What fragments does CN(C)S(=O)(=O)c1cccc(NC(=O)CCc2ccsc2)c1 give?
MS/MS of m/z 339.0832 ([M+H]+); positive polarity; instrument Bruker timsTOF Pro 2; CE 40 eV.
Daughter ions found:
above 30% of base peak: 92.0496 [C6H6N+], 97.0107 [C5H5S+], 111.0266 [C6H7S+], 139.0216 [C7H7OS+], 169.0890, 188.0528, 202.0693 [C12H12NS+]. 5-30%: 159.0268.
